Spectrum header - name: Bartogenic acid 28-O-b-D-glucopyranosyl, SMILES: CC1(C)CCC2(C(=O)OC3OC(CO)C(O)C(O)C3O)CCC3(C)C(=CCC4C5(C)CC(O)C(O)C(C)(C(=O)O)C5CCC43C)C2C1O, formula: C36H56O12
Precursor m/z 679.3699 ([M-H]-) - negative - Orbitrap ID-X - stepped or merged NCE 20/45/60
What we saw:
mz  Abundance  assignment
455.3147  999  C29H43O4-
679.3663  816  C36H55O12-
59.0135  696  C2H3O2-
437.3038  616  C29H41O3-
517.3140  483  C30H45O7-
